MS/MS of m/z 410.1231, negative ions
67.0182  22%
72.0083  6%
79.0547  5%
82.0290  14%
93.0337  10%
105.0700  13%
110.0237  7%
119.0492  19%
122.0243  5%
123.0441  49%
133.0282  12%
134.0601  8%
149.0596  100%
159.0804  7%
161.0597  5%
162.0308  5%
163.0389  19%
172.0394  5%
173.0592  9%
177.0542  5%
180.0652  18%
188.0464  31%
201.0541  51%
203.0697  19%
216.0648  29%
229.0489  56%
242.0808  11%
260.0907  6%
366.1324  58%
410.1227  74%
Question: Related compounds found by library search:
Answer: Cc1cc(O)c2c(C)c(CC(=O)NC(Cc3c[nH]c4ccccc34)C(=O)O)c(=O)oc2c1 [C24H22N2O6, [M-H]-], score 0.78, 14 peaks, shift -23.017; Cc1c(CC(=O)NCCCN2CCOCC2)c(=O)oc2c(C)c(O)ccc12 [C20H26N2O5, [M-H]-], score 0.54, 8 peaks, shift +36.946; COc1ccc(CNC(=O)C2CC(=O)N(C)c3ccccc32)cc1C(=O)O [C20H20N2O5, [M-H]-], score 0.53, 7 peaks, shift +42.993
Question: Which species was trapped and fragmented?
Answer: [M-H]-
Question: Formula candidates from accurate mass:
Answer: C15H18FN7O6 (+0.3 ppm), C15H26NO10P (+2.3 ppm), C13H28F2NO7PS (+2.8 ppm), C22H21NO7 (-3.5 ppm); 81 CHNOPSFCl formulas within 5 ppm
Question: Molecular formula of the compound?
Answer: C22H21NO7
Question: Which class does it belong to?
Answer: Amino acids, peptides, and analogues
Question: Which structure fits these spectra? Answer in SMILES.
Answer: Cc1cc(O)c2c(C)c(CC(=O)NC(Cc3ccc(O)cc3)C(=O)O)c(=O)oc2c1
Question: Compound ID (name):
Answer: EiM07-29502
Question: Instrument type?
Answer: Orbitrap ID-X
Question: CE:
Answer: merged NCE 20/30/60
